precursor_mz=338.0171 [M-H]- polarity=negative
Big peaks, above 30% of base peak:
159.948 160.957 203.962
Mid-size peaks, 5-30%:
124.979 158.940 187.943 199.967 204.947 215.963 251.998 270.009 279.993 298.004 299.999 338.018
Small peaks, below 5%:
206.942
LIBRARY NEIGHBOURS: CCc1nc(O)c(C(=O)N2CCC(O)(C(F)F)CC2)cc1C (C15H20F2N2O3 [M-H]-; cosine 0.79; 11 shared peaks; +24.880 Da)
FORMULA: C13H13Cl2F2NO3
SMILES: FC(F)C1(O)CCN(C(=O)c2cc(Cl)cc(Cl)c2O)CC1
INSTRUMENT: Bruker timsTOF Pro 2
COLLISION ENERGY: 40 eV
CCS: 176.6
